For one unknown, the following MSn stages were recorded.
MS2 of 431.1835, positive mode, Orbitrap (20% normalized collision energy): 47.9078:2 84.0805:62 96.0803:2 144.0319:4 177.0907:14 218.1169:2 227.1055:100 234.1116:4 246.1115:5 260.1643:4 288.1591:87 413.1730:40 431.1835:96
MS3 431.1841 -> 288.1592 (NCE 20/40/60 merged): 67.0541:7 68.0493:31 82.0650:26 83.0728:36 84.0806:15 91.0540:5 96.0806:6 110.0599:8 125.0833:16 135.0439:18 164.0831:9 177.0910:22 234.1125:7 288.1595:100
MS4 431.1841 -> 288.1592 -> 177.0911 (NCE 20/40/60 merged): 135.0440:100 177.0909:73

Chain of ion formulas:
C22H28ClN4O3+ -(C5H6ClN3)-> C17H22NO3+ -(C6H9NO)-> C11H13O2+
ADDUCT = [M+H]+
FORMULA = C22H27ClN4O3
SMILES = CN(c1ncc(Cl)cn1)C1CCN(C(=O)COc2cccc3c2OC(C)(C)C3)CC1
